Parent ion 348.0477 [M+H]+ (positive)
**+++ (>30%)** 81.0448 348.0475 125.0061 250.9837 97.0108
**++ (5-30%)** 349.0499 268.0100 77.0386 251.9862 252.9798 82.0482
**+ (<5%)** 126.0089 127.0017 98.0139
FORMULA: C15H13N3O3S2
SMILES: O=C(NCc1ncc[nH]1)c1ccc(S(=O)(=O)c2ccccc2)s1
INSTRUMENT: Bruker timsTOF Pro 2
COLLISION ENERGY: stepped 20/40/60 eV
CCS: 188.2
